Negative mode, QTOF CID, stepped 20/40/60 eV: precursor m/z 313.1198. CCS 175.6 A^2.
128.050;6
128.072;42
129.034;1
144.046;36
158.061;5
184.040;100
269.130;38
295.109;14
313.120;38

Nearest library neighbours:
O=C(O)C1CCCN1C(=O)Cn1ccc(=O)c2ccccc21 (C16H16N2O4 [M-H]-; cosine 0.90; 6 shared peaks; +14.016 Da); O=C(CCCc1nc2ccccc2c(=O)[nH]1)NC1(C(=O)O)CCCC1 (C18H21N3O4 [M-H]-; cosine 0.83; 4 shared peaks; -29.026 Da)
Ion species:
[M-H]-
Which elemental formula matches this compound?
C17H18N2O4
Exercise: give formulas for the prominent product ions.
295.109 C17H15N2O3-; 269.130 C16H17N2O2-; 184.040 C11H6NO2-; 158.061 C10H8NO-; 144.046 C9H6NO-; 128.072 C6H10NO2-; 128.050 C9H6N-
Which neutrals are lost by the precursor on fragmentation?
H2O (water) to 295.109; CO2 (carbon dioxide) to 269.130
How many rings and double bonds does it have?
10
Notes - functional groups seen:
carboxylic acid; amide; benzene ring; pyridine; piperidine
Any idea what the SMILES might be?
O=C(O)C1CCCCN1C(=O)Cn1ccc(=O)c2ccccc21
